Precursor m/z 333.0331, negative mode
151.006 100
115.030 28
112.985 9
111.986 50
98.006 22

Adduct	[M-H]-
Formula	C13H11ClN6OS
Smiles	Cc1ncc(CNC(=O)c2ccc(-n3cnnn3)cc2Cl)s1
Instrument	Orbitrap ID-X
Collision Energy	NCE 30%
